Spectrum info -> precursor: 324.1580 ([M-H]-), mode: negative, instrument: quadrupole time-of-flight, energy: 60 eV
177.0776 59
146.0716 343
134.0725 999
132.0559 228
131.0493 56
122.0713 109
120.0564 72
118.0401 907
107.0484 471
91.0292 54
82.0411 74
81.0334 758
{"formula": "C16H19N7O", "groups": "amide, pyridine, piperidine, pyrazole", "smiles": "n1[nH]cnc1C1CCCCN1C(=O)c1cnc2c(c1)c(C)nn2C"}
